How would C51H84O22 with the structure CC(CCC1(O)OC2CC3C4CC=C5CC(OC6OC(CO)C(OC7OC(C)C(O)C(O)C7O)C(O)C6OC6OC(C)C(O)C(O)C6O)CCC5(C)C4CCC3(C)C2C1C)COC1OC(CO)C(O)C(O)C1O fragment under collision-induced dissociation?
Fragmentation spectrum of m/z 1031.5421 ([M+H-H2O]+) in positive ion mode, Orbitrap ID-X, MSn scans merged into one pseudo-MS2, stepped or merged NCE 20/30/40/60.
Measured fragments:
picco 71.0489 int. 0.40
picco 85.0281 int. 0.99
picco 109.0647 int. 0.15
picco 128.0620 int. 0.13
picco 129.0543 int. 0.55
picco 147.0650 int. 0.20
picco 157.1010 int. 0.14
picco 167.1065 int. 0.20
picco 253.1951 int. 1.00
picco 271.2057 int. 0.38
picco 293.1233 int. 0.18
picco 415.3214 int. 0.34
